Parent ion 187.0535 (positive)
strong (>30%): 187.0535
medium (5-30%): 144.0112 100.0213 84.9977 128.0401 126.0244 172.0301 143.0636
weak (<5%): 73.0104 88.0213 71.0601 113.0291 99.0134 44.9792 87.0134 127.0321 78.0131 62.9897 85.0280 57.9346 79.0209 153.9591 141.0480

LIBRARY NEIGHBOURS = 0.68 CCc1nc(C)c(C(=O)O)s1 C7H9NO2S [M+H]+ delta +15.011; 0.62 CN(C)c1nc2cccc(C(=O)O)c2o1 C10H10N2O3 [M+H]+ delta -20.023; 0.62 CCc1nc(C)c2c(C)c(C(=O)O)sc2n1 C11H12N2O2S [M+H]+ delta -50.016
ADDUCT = [M+H]+
FORMULA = C7H10N2O2S
SMILES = Cc1nc(N(C)C)sc1C(=O)O
INSTRUMENT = Orbitrap ID-X
COLLISION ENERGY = merged NCE 20/45/60
